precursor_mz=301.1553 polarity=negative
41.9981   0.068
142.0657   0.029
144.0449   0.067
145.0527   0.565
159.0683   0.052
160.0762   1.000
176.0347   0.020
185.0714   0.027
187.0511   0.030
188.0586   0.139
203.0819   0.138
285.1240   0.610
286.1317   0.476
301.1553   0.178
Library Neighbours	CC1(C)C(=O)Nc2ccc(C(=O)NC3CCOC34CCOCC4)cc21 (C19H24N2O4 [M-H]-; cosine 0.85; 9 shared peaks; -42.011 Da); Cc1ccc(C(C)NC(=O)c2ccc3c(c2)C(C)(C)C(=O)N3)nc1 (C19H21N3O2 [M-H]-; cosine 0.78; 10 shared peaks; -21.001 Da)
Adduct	[M-H]-
Formula	C17H22N2O3
Precursor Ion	C17H21N2O3-
Fragments	285.1240 C16H17N2O3-; 160.0762 C10H10NO-; 145.0527 C9H7NO-
Diagnostic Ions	41.9981 = cyanate
Smiles	CC1(C)C(=O)Nc2ccc(C(=O)NC3CCC(O)CC3)cc21
Instrument	Orbitrap ID-X
Collision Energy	60% (normalized)
